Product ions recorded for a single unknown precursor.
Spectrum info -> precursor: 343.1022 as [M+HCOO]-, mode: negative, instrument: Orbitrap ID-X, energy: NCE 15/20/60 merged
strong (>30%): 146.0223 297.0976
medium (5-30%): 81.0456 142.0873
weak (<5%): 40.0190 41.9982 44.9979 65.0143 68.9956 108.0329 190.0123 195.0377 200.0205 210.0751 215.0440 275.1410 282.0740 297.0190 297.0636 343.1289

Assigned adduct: [M+HCOO]-. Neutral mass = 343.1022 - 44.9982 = 298.1040 Da.
Of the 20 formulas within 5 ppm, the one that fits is C13H13F3N4O (-0.5 ppm, RDBE 8).
Product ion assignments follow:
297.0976 C13H12F3N4O-, loss of formic acid from the adduct (CH2O2)
146.0223 C6H3F3N-, loss of C8H11N3O3
81.0456 C4H5N2-, loss of C10H9F3N2O3
65.0143 C3HN2-, loss of C11H13F3N2O3
Suggested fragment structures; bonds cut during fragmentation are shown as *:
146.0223 *c1ccc(C(F)(F)F)nc1
81.0456 *c1cc(C)[nH]n1
65.0143 *c1cc(*)[nH]n1
Solution: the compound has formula C13H13F3N4O and SMILES Cc1cc(C(=O)NC(C)c2ccc(C(F)(F)F)nc2)n[nH]1.
